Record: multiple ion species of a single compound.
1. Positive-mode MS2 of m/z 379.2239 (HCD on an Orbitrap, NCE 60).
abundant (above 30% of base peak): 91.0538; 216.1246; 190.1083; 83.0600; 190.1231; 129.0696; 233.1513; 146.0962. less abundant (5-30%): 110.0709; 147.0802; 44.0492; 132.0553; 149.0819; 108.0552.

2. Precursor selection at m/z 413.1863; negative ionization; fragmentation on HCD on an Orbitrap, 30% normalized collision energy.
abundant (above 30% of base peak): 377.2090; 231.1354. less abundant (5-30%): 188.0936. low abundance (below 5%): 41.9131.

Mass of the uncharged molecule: 378.2166 from 379.2239 as [M+H]+; 378.2169 from 413.1863 as [M+Cl]-.
formula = C21H26N6O
fragments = from the [M+Cl]- precursor, 377.2090 C21H25N6O-; 231.1354 C11H15N6-; 188.0936 C9H10N5-
smiles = c1cccc(CCCC(=O)NCCNc2cc(-n3ccnc3C)nc(C)n2)c1
